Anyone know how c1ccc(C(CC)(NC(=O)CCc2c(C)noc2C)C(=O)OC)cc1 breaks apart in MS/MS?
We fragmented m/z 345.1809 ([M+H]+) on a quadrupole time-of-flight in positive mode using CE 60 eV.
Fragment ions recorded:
<mass>77.0398 82.0659 91.0552 93.0706 105.0344 105.0707 110.0608 115.0551 117.0706 121.0654 134.0972</mass>
<intensity>21 2 48 5 9 4 8 30 40 100 31</intensity>
<assignment>"C6H5+" "C5H8N+" "" "" "C7H5O+" "C8H9+" "C6H8NO+" "C9H7+" "C9H9+" "C8H9O+" "C9H12N+"</assignment>
CCS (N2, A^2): 177.5
